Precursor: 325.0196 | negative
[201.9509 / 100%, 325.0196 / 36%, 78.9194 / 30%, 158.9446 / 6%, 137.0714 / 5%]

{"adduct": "[M-H]-", "formula": "C13H15BrN2O3", "smiles": "CCc1noc(C)c1CNC(=O)c1cc(C)c(Br)o1", "instrument": "Bruker timsTOF Pro 2", "collision_energy": "20 eV", "ccs": "171.3"}
